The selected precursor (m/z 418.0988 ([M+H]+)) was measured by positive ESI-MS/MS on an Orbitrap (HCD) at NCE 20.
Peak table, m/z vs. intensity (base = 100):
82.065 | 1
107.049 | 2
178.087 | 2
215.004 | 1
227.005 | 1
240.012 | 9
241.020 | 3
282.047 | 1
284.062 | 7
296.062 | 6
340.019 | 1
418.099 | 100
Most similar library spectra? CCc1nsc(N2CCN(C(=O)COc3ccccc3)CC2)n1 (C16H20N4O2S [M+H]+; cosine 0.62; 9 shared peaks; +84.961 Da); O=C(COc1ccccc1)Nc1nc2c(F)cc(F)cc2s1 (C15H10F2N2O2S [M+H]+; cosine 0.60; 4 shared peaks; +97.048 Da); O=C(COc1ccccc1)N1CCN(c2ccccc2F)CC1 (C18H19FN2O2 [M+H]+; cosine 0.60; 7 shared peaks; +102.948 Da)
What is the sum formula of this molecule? C20H20ClN3O3S
Identify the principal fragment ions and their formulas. 296.062 C13H15ClN3OS+, 284.062 C12H15ClN3OS+
Q: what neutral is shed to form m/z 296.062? C7H6O2
Write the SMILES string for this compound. COc1ccc(Cl)c2sc(N3CCN(C(=O)COc4ccccc4)CC3)nc12
